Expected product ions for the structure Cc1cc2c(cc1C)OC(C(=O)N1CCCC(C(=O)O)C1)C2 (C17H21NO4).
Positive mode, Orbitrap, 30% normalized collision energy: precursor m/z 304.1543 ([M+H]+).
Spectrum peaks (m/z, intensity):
Large [>30%]: 130.0862 [C6H12NO2+] / 147.0804 [C10H11O+] | Medium [5-30%]: 84.0807 [C5H10N+] / 112.0756 [C6H10NO+] / 119.0855 [C9H11+] / 128.0705 [C6H10NO2+] / 175.0755 [C11H11O2+] / 286.1440 [C17H20NO3+] | Small [<5%]: 64.0141 / 131.0855 [C10H11+] / 258.1490 [C16H20NO2+] / 304.1547 [C17H22NO4+]
